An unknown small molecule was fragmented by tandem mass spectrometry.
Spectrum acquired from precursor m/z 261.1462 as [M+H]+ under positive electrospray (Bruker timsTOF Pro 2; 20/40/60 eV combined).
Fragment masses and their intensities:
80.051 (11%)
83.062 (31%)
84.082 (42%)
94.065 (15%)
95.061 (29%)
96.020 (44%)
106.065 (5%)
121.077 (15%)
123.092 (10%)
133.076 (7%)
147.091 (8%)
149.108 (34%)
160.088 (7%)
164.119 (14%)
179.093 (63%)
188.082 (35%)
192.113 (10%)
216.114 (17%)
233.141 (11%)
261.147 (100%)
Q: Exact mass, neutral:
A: 260.1386
Q: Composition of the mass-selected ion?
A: C12H17N6O+
Q: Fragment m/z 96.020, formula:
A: C3H2N3O+
Q: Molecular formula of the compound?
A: C12H16N6O
Q: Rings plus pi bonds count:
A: 8
Q: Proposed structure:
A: c1[nH]nnc1C(=O)N1CCCCC1c1ccnn1C
